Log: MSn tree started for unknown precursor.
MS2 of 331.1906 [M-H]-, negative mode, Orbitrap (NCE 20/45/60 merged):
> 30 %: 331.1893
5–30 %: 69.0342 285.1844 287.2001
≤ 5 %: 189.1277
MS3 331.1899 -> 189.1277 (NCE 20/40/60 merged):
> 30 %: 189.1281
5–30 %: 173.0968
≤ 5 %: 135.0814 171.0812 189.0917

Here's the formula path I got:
C20H27O4- -(C7H10O3)-> C13H17O-
formula: C20H28O4
np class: Terpenoids / Diterpenoids / Colensane and Clerodane diterpenoids
smiles: C12(C)C(C(=O)O)=CCCC1C(C)(CCc1ccoc1)C(C)CC2O
name: 5-[2-(FURAN-3-YL)ETHYL]-8-HYDROXY-5,6,8A-TRIMETHYL-3,4,4A,6,7,8-HEXAHYDRONAPHTHALENE-1-CARBOXYLIC ACID
reported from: Duranta erecta, Dodonaea viscosa
